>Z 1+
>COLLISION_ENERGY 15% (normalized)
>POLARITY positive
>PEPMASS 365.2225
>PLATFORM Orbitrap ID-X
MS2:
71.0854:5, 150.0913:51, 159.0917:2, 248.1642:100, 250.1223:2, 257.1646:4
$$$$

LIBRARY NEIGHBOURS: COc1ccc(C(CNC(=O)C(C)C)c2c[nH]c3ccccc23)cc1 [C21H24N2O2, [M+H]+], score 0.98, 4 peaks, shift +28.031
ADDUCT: [M+H]+
CANDIDATE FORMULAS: C23H28N2O2 (+0.4 ppm), C13H26F2N8O2 (+1.5 ppm), C13H29FN8OS (-4.6 ppm); 18 CHNOPSFCl formulas within 5 ppm
FORMULA: C23H28N2O2
FRAGMENTS: 248.1642 C15H22NO2+; 150.0913 C9H12NO+; 71.0854 C5H11+
RDBE: 11
NAME: 2-ethyl-N-[2-(1H-indol-3-yl)-2-(4-methoxyphenyl)ethyl]butanamide
SMILES: CCC(CC)C(=O)NCC(c1ccc(OC)cc1)c1c[nH]c2ccccc12
